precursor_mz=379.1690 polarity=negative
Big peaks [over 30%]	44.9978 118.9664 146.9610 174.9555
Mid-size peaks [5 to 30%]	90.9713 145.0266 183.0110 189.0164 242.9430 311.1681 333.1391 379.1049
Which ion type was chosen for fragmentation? [M+HCOO]-. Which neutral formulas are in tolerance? C18H26N2O2S (-2.1 ppm), C18H23F5 (-3.6 ppm), C9H25F2N6O3P (+4.2 ppm); 19 CHNOPSFCl formulas within 5 ppm. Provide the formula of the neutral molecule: C18H26N2O2S. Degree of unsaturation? 7. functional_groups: nitrile; sulfonamide; benzene ring; pyrrolidine. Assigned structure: C1(c2ccccc2C)CC(C)N(S(=O)(=O)CC(C)(C)CC#N)C1. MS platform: Orbitrap ID-X, MSn scans merged into one pseudo-MS2. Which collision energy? stepped or merged NCE 15/20/40/60.
